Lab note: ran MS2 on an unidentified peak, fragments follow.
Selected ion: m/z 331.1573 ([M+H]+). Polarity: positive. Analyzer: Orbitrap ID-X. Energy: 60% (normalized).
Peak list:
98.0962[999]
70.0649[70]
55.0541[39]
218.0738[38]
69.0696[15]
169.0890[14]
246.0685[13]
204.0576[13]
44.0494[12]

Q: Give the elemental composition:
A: C19H23ClN2O
Q: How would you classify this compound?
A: Pyrroles / Substituted pyrroles
Q: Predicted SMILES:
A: Cc1cc(C(=O)CN2CCCCC2)c(C)n1-c1ccc(Cl)cc1
